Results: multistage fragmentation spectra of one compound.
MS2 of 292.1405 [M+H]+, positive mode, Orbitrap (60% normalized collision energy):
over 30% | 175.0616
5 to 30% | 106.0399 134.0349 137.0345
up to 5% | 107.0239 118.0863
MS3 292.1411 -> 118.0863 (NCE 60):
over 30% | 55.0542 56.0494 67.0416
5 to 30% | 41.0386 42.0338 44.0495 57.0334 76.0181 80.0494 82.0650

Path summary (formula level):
C13H18N5O3+ -(C8H6N4O)-> C5H12NO2+
Q: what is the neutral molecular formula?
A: C13H17N5O3
Q: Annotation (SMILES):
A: N1(C(=O)Nc2ccc3nc(C)nn3c2)CC(O)CC1CO
